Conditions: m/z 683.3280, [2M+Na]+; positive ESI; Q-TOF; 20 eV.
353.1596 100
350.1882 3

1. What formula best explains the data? C17H22N4O3
2. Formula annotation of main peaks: 353.1596 C17H22N4NaO3+
